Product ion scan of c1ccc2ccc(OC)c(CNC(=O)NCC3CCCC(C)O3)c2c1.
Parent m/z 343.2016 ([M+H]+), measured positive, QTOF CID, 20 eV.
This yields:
TALL (over 30%): m/z 130.1230 [C7H16NO+]	156.1023 [C8H14NO2+]	171.0808 [C12H11O+]	185.1288 [C9H17N2O2+]
MEDIUM (5 to 30%): m/z 343.2025 [C20H27N2O3+]
SHORT (up to 5%): m/z 95.0861 [C7H11+]	113.0966 [C7H13O+]	141.0707 [C11H9+]
Ion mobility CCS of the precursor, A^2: 182.0
